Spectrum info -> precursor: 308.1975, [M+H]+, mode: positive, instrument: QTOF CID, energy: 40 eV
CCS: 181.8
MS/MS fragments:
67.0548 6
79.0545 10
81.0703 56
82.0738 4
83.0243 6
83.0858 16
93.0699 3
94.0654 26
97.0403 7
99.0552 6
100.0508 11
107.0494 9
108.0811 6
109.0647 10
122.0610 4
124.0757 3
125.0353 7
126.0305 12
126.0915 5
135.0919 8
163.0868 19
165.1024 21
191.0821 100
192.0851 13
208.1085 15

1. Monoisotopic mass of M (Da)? 307.1896
2. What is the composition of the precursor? C16H26N3O3+
3. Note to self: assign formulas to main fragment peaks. 191.0821 C10H11N2O2+, 165.1024 C9H13N2O+, 163.0868 C9H11N2O+, 94.0654 C6H8N+, 81.0703 C6H9+
4. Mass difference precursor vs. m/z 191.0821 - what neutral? C6H15NO
5. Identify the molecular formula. C16H25N3O3
6. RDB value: 6
7. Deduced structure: C1CCCC(NC(=O)Cc2noc(CC3(O)CCCC3)n2)C1
8. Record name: N-cyclohexyl-2-{5-[(1-hydroxycyclopentyl)methyl]-1,2,4-oxadiazol-3-yl}acetamide
